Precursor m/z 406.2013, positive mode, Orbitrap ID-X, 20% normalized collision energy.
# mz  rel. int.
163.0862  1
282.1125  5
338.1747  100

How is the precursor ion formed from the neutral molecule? [M+H]+. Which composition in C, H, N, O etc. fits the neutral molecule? C25H27NO4. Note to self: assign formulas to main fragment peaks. 338.1747 C21H24NO3+, 282.1125 C17H16NO3+. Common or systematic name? butyl 4-(furan-2-yl)-2-methyl-5-oxo-7-phenyl-1,4,5,6,7,8-hexahydroquinoline-3-carboxylate. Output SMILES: CC1=C(C(=O)OCCCC)C(c2ccco2)C2=C(CC(c3ccccc3)CC2=O)N1.
